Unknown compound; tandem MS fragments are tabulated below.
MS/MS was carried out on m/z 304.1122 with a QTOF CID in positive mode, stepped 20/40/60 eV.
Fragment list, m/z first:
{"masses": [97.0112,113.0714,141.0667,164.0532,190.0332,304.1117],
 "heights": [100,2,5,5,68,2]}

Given [M+H]+, one obtains M = 304.1122 - 1.0073 = 303.1049 Da.
Accurate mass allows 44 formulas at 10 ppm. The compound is C15H17N3O2S (+2.6 ppm, 9 rings plus double bonds).
Breaking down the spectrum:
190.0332 C10H8NOS+, loss of C5H10N2O
164.0532 C9H10NS+, loss of C6H8N2O2
141.0667 C6H9N2O2+, loss of C9H9NS
97.0112 C5H5S+, loss of C10H13N3O2
Explained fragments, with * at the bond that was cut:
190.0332 *C(=O)c1cccn1Cc1cccs1
164.0532 *c1cccn1Cc1cccs1
141.0667 *C(=O)NC1CCCNC1=O
97.0112 *Cc1cccs1
Compound: N-(2-oxopiperidin-3-yl)-1-[(thiophen-2-yl)methyl]-1H-pyrrole-2-carboxamide. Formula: C15H17N3O2S. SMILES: O=C(NC1CCCNC1=O)c1cccn1Cc1cccs1.
